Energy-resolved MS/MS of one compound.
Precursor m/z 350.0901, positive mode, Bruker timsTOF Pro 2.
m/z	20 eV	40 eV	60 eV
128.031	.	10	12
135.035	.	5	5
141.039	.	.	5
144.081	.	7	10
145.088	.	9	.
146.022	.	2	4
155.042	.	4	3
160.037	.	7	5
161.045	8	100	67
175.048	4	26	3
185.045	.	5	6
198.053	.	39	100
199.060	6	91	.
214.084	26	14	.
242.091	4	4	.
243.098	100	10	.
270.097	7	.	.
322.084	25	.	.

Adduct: [M+H]+
Fragments: 128.031 C6H4F2N+
Formula: C12H14F3N5O2S
Name: 2-{[5-(2-methanesulfonylpropan-2-yl)-2H-1,2,3,4-tetrazol-2-yl]methyl}-3-(trifluoromethyl)pyridine
Smiles: CC(C)(c1nnn(Cc2ncccc2C(F)(F)F)n1)S(C)(=O)=O
